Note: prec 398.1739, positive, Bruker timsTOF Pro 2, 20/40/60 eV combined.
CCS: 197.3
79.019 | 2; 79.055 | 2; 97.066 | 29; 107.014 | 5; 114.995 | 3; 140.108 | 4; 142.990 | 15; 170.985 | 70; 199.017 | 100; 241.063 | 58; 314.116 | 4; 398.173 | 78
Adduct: [M+H]+
Candidate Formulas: C21H24ClN5O (-0.8 ppm), C20H28ClNO5 (+2.6 ppm), C16H26F3N3O3S (+4.8 ppm), C12H25F2N9S2 (+6.0 ppm), C11H27F3N5O5P (-9.0 ppm); 104 CHNOPSFCl formulas within 10 ppm
Formula: C20H28ClNO5
Precursor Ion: C20H29ClNO5+
Fragments: 241.063 C12H14ClO3+; 199.017 C9H8ClO3+; 140.108 C8H14NO+; 107.014 C6H3O2+; 97.066 C6H9O+
Smiles: CCCOc1c(Cl)cc(C(=O)N2CCOC3(CCCOC3)C2)cc1OCC
